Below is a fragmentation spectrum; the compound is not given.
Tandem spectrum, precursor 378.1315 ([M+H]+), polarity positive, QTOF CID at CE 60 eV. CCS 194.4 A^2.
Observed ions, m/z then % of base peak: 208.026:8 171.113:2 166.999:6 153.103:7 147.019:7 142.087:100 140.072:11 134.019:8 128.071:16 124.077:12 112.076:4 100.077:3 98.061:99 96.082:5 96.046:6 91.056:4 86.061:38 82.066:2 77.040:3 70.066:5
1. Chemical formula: C18H23N3O2S2
2. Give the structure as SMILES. Cc1nc(-c2cc3c(s2)CCN(CC(O)CN2CCCC2=O)C3)cs1
3. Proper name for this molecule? 1-{2-hydroxy-3-[2-(2-methyl-1,3-thiazol-4-yl)-4H,5H,6H,7H-thieno[3,2-c]pyridin-5-yl]propyl}pyrrolidin-2-one
